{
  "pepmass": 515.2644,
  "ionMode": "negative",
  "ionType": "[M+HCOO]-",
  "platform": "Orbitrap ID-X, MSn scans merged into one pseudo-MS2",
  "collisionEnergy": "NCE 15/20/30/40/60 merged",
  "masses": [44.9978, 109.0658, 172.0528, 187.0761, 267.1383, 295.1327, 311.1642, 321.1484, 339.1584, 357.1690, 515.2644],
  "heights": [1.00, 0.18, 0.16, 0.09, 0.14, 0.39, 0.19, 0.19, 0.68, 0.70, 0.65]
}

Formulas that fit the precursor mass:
C15H39N10O3PS (-0.6 ppm), C28H38O6 (-1.4 ppm), C15H36FN10O4P (+4.1 ppm), C21H36ClFN8O (-4.8 ppm); 61 CHNOPSFCl formulas within 5 ppm
Neutral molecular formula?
C28H38O6
Lost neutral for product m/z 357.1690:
C8H14O3
Predicted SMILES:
CC12C=CC(=O)C=C1CCC1C2C(O)CC2(C)C1CC1OC(C3CCCCC3)OC12C(=O)CO
Known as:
Desisobutyrylciclesonide
